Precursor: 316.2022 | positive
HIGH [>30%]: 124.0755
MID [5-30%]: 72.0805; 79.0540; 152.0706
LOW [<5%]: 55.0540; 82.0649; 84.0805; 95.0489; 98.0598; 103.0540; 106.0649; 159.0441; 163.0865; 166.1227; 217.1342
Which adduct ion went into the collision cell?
[M+H]+
Molecular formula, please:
C18H25N3O2
Substructures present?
amide, pyridine, piperidine, pyrrolidine
Tentative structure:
C1CCN(C(=O)C2CCN(C(=O)c3cc(CC)ccn3)CC2)C1
Instrument:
Orbitrap ID-X
Collision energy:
60% (normalized)
